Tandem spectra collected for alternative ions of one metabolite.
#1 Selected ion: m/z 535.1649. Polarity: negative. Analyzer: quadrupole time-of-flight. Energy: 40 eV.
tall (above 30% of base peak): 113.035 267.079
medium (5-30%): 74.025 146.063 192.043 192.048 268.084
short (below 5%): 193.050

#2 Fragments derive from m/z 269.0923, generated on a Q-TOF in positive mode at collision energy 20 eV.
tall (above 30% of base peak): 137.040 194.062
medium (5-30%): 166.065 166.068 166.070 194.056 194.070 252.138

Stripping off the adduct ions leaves 268.0861 from 535.1649 as [2M-H]-, 268.0850 from 269.0923 as [M+H]+.
formula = C12H13FN2O4
fragments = from the [2M-H]- precursor, 267.079 C12H12FN2O4-, 113.035 C4H5N2O2-, 74.025 C2H4NO2-
smiles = Cc1ccc(F)c(C(=O)NCC(=O)NCC(=O)O)c1
